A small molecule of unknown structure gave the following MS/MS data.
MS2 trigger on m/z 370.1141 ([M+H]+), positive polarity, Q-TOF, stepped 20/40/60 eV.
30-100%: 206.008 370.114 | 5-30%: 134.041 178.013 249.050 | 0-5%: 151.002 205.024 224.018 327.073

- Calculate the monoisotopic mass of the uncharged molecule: 369.1060
- Note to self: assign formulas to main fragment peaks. 249.050 C12H10FN2OS+; 224.018 C13H6NOS+; 206.008 C10H5FNOS+; 205.024 C10H6FN2S+; 178.013 C9H5FNS+
- Anyone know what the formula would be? C18H16FN5OS
- Structural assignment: O=C(c1csc(-c2ccc(F)cc2)n1)N1CCN(c2cnccn2)CC1
